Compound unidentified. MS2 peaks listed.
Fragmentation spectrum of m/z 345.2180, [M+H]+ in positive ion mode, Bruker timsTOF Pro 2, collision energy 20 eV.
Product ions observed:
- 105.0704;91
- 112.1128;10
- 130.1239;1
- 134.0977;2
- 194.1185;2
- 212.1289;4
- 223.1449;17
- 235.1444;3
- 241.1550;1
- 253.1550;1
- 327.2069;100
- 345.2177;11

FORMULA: C20H28N2O3
GROUPS: amide; lactam; alcohol; benzene ring
SMILES: Cc1ccc(CN2CC(C(=O)N(CC(C)(C)O)C3CC3)CC2=O)cc1
